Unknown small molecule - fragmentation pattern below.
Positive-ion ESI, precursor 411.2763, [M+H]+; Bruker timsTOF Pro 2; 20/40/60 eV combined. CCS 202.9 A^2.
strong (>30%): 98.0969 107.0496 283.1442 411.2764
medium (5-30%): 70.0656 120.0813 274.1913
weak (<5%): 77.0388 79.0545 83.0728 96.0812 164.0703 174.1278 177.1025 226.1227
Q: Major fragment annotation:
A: 283.1442 C17H19N2O2+; 274.1913 C16H24N3O+; 107.0496 C7H7O+; 98.0969 C6H12N+; 70.0656 C4H8N+
Q: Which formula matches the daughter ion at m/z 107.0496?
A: C7H7O+
Q: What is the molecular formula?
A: C24H34N4O2
Q: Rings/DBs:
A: 10
Q: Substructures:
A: phenol; tertiary amine; urea; benzene ring; piperidine
Q: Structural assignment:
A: CN1CCC(N(C)CC(NC(=O)N(C)Cc2cccc(O)c2)c2ccccc2)CC1
